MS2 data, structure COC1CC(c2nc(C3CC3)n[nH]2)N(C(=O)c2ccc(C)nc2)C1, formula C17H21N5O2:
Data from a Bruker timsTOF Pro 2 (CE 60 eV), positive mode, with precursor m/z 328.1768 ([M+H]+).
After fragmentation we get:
65.039	11	C5H5+
78.034	3	C5H4N+
92.050	100	C6H6N+
120.045	31	C7H6NO+
Ion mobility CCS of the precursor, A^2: 182.3
